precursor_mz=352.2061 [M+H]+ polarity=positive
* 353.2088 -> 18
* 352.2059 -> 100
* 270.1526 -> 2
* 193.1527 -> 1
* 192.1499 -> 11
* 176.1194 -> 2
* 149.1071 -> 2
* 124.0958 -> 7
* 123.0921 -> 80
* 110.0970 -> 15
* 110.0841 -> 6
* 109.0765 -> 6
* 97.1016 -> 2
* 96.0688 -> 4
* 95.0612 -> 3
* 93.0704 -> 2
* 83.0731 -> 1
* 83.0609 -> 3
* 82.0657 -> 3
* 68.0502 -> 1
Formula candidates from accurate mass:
C15H30FN3O3S (-1.0 ppm), C13H24F3N7O (-1.8 ppm), C18H29N3O2S (+2.2 ppm), C10H25N9O5 (+2.7 ppm), C15H33N3O2S2 (-7.4 ppm); 32 CHNOPSFCl formulas within 10 ppm
Give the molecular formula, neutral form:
C18H29N3O2S
Determine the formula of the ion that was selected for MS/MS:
C18H30N3O2S+
What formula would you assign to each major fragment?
192.1499 C11H18N3+, 123.0921 C7H11N2+, 110.0970 C7H12N+, 110.0841 C6H10N2+, 109.0765 C6H9N2+, 96.0688 C5H8N2+, 82.0657 C5H8N+
Does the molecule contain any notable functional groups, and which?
sulfonamide; piperidine; pyrrolidine; pyrazole
Report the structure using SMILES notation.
C12CCC(CC(c3ccnn3C)C1)N2S(=O)(=O)CCC1CCCC1
MS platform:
Bruker timsTOF Pro 2
Collision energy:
40 eV
CCS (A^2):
192.4
